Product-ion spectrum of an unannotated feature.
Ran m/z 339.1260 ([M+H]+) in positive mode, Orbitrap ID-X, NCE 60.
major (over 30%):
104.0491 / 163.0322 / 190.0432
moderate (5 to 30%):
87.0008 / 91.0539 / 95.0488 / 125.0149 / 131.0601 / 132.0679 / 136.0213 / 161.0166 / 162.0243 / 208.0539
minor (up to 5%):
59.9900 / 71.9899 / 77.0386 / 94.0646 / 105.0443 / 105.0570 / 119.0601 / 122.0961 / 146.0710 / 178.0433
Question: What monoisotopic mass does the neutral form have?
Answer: 338.1201
Question: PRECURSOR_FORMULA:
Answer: C18H19N4OS+
Question: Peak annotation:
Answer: 190.0432 C9H8N3S+, 161.0166 C8H5N2S+, 104.0491 C7H6N+
Question: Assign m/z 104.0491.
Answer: C7H6N+
Question: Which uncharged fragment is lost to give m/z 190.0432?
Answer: C9H11NO
Question: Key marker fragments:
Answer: 91.0539 = benzyl/tropylium
Question: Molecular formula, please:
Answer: C18H18N4OS
Question: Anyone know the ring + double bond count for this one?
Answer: 12
Question: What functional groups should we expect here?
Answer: amide, thioether, benzene ring
Question: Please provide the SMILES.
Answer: CCc1cccc(NC(=O)CSc2ncnn2-c2ccccc2)c1
